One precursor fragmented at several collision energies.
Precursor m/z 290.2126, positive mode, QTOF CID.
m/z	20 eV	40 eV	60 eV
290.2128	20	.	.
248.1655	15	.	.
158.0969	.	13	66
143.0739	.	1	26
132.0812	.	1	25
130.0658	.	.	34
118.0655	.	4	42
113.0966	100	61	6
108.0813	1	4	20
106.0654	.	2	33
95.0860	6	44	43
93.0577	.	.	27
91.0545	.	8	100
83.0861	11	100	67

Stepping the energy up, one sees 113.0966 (C7H13O+) lose its lead to 91.0545 (C7H7+).
Adduct: [M+H]+
Fragments: 248.1655 C15H22NO2+; 158.0969 C11H12N+; 143.0739 C10H9N+; 132.0812 C9H10N+; 130.0658 C9H8N+; 118.0655 C8H8N+; 113.0966 C7H13O+; 108.0813 C7H10N+
Formula: C18H27NO2
Smiles: Cc1cccc(C(C)C)c1NC(=O)C1OCCC1C(C)C
